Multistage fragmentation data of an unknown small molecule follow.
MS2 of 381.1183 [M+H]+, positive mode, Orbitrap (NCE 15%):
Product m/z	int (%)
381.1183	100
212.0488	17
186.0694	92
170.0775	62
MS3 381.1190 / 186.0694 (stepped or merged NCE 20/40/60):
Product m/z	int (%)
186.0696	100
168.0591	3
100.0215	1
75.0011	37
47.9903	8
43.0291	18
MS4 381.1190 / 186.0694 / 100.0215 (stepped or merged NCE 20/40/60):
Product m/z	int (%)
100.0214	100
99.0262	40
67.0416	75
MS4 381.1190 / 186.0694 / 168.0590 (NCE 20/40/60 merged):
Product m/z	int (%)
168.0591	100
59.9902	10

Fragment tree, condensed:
C17H19F2N4O2S+, minus C10H7F2NO gives C7H12N3OS+, minus H2O gives C7H10N3S+
Assigned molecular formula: C17H18F2N4O2S. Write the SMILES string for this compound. O=C(Nc1nnc(C2CCOCC2)s1)NC1CC1c1c(F)cccc1F.
